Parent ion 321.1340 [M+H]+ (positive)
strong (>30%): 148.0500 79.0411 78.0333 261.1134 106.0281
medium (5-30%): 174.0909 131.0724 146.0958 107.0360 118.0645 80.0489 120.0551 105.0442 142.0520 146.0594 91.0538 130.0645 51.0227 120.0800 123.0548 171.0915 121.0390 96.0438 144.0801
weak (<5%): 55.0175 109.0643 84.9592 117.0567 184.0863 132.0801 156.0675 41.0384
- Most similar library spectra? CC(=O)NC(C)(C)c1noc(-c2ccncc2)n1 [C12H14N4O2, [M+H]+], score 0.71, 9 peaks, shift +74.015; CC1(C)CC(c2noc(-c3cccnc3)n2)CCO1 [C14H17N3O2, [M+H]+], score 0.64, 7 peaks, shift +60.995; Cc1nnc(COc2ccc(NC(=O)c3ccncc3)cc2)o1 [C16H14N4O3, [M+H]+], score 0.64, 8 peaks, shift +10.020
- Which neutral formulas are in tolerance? C18H16N4O2 (-1.9 ppm), C10H18ClFN8O (-2.8 ppm), C11H16N10S (-4.0 ppm), C11H21FN6S2 (+4.4 ppm); 27 CHNOPSFCl formulas within 5 ppm
- Give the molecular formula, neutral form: C18H16N4O2
- Main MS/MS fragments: 148.0500 C7H6N3O+; 79.0411 C5H5N+; 78.0333 C5H4N+
- m/z 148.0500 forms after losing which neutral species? C11H11NO
- What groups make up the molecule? lactam; benzene ring; pyridine
- Molecular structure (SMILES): O=C1CC(c2noc(-c3ccncc3)n2)CN1c1cccc(C)c1
- MS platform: Orbitrap ID-X
- CE: NCE 60%
